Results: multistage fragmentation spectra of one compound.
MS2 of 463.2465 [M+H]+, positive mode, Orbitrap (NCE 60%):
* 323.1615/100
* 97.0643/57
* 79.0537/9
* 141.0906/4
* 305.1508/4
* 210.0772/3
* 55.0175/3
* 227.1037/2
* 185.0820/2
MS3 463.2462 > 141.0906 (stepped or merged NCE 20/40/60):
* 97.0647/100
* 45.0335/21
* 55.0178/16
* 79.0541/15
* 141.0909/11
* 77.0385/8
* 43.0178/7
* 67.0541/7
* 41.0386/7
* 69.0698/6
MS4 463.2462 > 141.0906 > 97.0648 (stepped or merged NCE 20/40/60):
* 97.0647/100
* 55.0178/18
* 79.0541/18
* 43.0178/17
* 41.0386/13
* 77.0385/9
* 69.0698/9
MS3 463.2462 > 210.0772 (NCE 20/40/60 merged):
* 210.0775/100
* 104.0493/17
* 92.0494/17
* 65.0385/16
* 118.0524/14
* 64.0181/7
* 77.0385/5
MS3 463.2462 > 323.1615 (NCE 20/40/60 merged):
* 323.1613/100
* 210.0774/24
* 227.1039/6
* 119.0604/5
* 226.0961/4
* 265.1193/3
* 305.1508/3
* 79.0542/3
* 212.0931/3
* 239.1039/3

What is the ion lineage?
C25H31N6O3+ -(C17H18N6O)-> C8H13O2+ -(C2H4O)-> C6H9O+
C25H31N6O3+ -(C14H23NO3)-> C11H8N5+
C25H31N6O3+ -(C8H12O2)-> C17H19N6O+
formula	C25H30N6O3
smiles	C1CC(n2ncc3c(N4CC5CCC(C4)O5)nc(-c4ccc(N)cc4)nc32)CCC12OCCO2
